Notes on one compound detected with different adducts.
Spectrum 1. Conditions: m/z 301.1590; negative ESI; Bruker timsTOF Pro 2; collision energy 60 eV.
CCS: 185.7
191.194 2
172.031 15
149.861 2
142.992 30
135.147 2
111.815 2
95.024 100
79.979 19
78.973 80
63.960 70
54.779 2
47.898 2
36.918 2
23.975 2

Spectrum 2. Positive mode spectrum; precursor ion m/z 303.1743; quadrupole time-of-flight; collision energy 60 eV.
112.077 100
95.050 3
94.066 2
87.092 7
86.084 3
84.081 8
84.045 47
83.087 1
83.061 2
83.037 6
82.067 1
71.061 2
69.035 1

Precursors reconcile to 302.1663 from 301.1590 as [M-H]-; 302.1670 from 303.1743 as [M+H]+.
Q: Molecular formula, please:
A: C14H26N2O3S
Q: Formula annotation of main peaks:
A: from the [M+H]+ precursor, 112.077 C6H10NO+; 87.092 C4H11N2+; 84.081 C5H10N+; 84.045 C4H6NO+; 83.037 C4H5NO+
Q: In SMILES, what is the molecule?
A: CCN1CC(NS(=O)(=O)CCC2CCCCC2)CC1=O
